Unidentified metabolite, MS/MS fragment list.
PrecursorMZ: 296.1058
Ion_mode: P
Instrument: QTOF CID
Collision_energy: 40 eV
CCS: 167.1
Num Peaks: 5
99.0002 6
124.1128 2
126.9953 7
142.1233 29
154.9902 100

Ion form [M+H]+; neutral M computed as 296.1058 - 1.0073 = 295.0985.
Mass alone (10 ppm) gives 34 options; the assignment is C15H18ClNO3, error +3.4 ppm, RDBE 7.
Product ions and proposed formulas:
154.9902 C7H4ClO2+, loss of C8H15NO
142.1233 C8H16NO+, loss of C7H3ClO2
126.9953 C6H4ClO+, loss of C9H15NO2
99.0002 C5H4Cl+, loss of C10H15NO3
Fragment-to-structure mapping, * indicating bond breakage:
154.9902 *C(=O)c1ccc(Cl)cc1O
142.1233 *N1CC(C)(C)C2COCC21
126.9953 *c1ccc(Cl)cc1O
Best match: rac-2-[(3aR,6aS)-3,3-dimethyl-hexahydro-1H-furo[3,4-b]pyrrole-1-carbonyl]-5-chlorophenol (C15H18ClNO3), SMILES CC1(C)CN(C(=O)c2ccc(Cl)cc2O)C2COCC21
